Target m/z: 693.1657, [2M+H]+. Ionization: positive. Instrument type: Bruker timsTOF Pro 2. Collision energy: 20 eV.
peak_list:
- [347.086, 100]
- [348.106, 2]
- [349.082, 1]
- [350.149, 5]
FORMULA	C17H15FN2O3S
PRECURSOR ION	C34H31F2N4O6S2+
FRAGMENTS	347.086 C17H16FN2O3S+
